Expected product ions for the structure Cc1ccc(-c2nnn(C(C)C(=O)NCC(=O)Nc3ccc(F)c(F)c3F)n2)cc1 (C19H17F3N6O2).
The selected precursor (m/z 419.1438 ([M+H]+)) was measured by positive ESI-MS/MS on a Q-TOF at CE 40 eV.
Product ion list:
strong (>30%): 118.065 159.092 188.119
medium (5-30%): 84.045 160.038 174.053
weak (<5%): 216.114 244.118
